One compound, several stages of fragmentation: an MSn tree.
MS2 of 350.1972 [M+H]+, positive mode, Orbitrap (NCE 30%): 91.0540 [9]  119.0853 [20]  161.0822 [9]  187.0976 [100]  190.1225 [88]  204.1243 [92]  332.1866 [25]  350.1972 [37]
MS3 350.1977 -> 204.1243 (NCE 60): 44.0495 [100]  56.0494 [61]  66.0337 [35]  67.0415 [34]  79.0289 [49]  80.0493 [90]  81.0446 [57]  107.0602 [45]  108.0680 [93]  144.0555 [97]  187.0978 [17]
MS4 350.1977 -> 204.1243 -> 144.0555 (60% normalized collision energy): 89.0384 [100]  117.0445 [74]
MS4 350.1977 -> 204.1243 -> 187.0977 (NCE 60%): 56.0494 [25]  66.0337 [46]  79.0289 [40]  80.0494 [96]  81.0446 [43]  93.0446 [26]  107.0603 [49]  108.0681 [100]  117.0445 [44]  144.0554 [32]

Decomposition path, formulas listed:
C20H24N5O+ -(C10H10O)-> C10H14N5+ -(C2H8N2)-> C8H6N3+
C20H24N5O+ -(C10H10O)-> C10H14N5+ -(H3N)-> C10H11N4+
Empirical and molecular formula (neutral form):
C20H23N5O
Connectivity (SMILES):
CCC(C(=O)NCCNc1ccc(-n2cccc2)nn1)c1ccccc1
